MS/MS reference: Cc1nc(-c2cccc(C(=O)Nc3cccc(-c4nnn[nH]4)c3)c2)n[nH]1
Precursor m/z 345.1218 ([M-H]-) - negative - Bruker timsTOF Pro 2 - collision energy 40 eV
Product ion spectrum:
mz:102.0344 ab:5 C7H4N-
mz:143.0241 ab:11
mz:156.0567 ab:22 C9H6N3-
mz:157.0641 ab:62
mz:158.0718 ab:13 C9H8N3-
mz:183.0680 ab:100 C10H7N4-
mz:218.0611 ab:5
mz:232.0507 ab:9
mz:233.0717 ab:14
mz:245.0697 ab:8
mz:246.0812 ab:8
mz:273.0768 ab:33
mz:287.0947 ab:18
mz:287.1035 ab:5
mz:289.1055 ab:6
mz:302.1063 ab:12
